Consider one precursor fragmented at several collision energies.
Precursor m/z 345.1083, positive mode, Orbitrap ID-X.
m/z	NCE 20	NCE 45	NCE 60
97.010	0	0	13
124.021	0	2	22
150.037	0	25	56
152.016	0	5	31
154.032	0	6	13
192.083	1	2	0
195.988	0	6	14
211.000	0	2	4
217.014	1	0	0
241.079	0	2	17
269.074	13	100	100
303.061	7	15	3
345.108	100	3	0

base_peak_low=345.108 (C18H21N2OS2+); base_peak_high=269.074 (C15H13N2OS+)
{"adduct": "[M+H]+", "formula": "C18H20N2OS2", "smiles": "CCCSc1nc2sc(C)c(C)c2c(=O)n1-c1cccc(C)c1"}
